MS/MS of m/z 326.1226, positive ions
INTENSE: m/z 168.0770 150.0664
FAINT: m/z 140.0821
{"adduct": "[M+H]+", "neutral_mass": "325.1150", "formula": "C14H14F3N5O", "smiles": "CN(C)c1cnc(C(=O)N(CC(F)(F)F)c2ccccn2)cn1", "instrument": "Orbitrap ID-X", "collision_energy": "NCE 15"}
